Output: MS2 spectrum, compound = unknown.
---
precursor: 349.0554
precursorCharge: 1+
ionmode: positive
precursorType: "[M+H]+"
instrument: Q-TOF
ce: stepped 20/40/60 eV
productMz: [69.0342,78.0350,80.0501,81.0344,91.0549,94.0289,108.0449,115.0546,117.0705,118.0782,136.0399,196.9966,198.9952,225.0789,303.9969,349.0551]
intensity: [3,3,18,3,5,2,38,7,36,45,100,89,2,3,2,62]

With [M+H]+ as the ion type, we get M = 349.0554 - 1.0073 = 348.0481.
The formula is C16H17BrN2O2 (+2.3 ppm, RDBE 9).
Explaining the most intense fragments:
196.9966 C9H10Br+, loss of C7H8N2O2
136.0399 C7H6NO2+, loss of C9H12BrN
118.0782 C9H10+, loss of C7H8BrN2O2
117.0705 C9H9+, loss of C7H9BrN2O2
115.0546 C9H7+, loss of C7H11BrN2O2
108.0449 C6H6NO+, loss of C10H12BrNO
80.0501 C5H6N+, loss of C11H12BrNO2
Fragment-to-structure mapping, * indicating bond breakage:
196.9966 *CCc1cccc(Br)c1C
136.0399 *C(=O)c1ncoc1C1CC1
118.0782 *CCc1cccc(*)c1C
117.0705 *CCc1cccc(*)c1C
Output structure Cc1c(Br)cccc1CCNC(=O)c1ncoc1C1CC1, formula C16H17BrN2O2.
